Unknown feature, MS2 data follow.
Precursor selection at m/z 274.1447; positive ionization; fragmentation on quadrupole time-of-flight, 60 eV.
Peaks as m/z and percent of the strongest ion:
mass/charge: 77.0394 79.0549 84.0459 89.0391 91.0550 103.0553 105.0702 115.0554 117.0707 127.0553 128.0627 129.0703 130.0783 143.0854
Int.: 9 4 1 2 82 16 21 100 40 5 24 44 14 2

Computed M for [M+H]+: 274.1447 - 1.0073 = 273.1374
Formula: C16H19NO3, +3.4 ppm, RDBE 8 (one of 15 candidates at 10 ppm).
Observed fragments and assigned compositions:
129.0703 C10H9+, loss of C6H11NO3
128.0627 C10H8+, loss of C6H12NO3
117.0707 C9H9+, loss of C7H11NO3
115.0554 C9H7+, loss of C7H13NO3
91.0550 C7H7+, loss of C9H13NO3
Candidate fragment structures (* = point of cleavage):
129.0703 *C1CC(*)(c2ccccc2)C1
128.0627 *C1CC(*)(c2ccccc2)C1
Confirmed: CC1(c2ccccc2)CC(NC(=O)C2CC2C(=O)O)C1 (C16H19NO3).
